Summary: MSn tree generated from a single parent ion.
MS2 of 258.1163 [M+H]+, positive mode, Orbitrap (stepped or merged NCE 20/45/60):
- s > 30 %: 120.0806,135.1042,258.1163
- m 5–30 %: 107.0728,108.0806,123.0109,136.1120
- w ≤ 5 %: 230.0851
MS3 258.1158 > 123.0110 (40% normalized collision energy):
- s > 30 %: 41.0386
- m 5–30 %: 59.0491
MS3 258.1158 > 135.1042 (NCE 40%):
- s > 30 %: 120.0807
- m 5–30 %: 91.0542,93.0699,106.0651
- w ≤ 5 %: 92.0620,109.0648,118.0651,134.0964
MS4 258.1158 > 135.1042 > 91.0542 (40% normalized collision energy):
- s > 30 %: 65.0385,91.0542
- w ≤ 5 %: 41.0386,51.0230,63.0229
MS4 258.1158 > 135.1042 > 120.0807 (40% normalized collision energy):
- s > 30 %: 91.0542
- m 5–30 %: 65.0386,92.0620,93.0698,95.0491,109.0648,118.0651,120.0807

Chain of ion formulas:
C12H20NO3S+ -(C9H13N)-> C3H7O3S+
C12H20NO3S+ -(C3H7O3S)-> C9H13N+ -(C2H6N)-> C7H7+
C12H20NO3S+ -(C3H7O3S)-> C9H13N+ -(CH3)-> C8H10N+
- Molecular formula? C12H19NO3S
- What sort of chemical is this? Benzenoids > Benzene and substituted derivatives > Toluenes
- Any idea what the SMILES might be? CCN(CCCS(=O)(=O)O)c1cccc(C)c1
